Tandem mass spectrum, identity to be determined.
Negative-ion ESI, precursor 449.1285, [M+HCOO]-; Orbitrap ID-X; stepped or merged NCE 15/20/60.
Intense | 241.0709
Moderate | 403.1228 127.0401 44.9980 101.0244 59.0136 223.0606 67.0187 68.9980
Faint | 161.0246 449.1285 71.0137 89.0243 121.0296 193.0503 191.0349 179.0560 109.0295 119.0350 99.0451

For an [M+HCOO]- ion, the uncharged species has mass 449.1285 - 44.9982 = 404.1303 Da.
Filtering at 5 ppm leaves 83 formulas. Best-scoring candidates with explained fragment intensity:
C18H25FO7S -0.5 ppm, 100%
C14H16N10O5 -0.5 ppm, 100%
C14H24N6O4S2 +0.6 ppm, 100%
C16H19F3N4O5 -1.1 ppm, 100%
C17H24O11 -3.9 ppm, 100%
Coverage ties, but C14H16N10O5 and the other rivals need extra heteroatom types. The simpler C17H24O11 is right (-3.9 ppm; RDBE 6).
Going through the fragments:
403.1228 C17H23O11-, loss of formic acid from the adduct (CH2O2)
241.0709 C11H13O6-, loss of C7H12O7
223.0606 C11H11O5-, loss of C7H14O8
127.0401 C6H7O3-, loss of C12H18O10
101.0244 C4H5O3-, loss of C14H20O10
68.9980 C3HO2-, loss of C15H24O11
67.0187 C4H3O-, loss of C14H22O12
59.0136 C2H3O2-, loss of C16H22O11; acetate or sugar cross-ring ion
44.9980 CHO2-, loss of C17H24O11
Observed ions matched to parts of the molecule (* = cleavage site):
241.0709 *OC1OC=C(C(=O)OC)C2C=CC(O)(CO)C12
223.0606 *C1OC=C(C(=O)OC)C2C=CC(O)(CO)C12
101.0244 *OC=C(*)C(=O)OC
59.0136 *C(=O)OC
Classification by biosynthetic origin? Terpenoids / Monoterpenoids
Assigned: Gardenoside / C17H24O11 / COC(=O)C1=COC(OC2OC(CO)C(O)C(O)C2O)C2C1C=CC2(O)CO
